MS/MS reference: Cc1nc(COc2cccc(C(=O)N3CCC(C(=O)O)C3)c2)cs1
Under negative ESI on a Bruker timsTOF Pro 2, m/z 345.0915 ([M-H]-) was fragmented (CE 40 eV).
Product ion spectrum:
strong (>30%): 190.0876 [C11H12NO2-]
medium (5-30%): 136.0405 [C7H6NO2-] 148.0407 [C8H6NO2-] 188.0720 [C11H10NO2-]
weak (<5%): 93.0352 [C6H5O-]
